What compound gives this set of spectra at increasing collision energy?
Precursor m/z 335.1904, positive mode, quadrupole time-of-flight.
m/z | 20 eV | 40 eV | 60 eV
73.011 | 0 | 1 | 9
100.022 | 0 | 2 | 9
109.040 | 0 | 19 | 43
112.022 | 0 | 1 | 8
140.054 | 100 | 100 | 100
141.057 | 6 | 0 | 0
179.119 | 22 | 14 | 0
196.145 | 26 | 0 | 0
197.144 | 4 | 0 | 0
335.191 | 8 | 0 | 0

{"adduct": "[M+H]+", "fragments": "196.145 C10H18N3O+; 179.119 C10H15N2O+; 140.054 C7H10NS+; 109.040 C5H5N2O+", "formula": "C17H26N4OS", "smiles": "CCC(CC)n1nc(C(=O)NC(C)(C)c2nc(C)cs2)cc1C", "name": "5-methyl-N-[2-(4-methyl-1,3-thiazol-2-yl)propan-2-yl]-1-(pentan-3-yl)-1H-pyrazole-3-carboxamide"}
